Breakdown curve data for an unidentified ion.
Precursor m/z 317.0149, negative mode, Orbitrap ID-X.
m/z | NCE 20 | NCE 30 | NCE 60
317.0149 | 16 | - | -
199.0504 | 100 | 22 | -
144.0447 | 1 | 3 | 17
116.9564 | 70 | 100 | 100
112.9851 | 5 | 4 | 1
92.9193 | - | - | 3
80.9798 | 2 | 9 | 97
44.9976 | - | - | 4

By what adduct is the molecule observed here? [M-H]-
Main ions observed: 199.0504 C11H7N2O2-, 80.9798 C4HS-
Give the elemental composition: C15H11ClN2O2S
SMILES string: O=C(NCc1ccnc(-c2ccco2)c1)c1ccc(Cl)s1
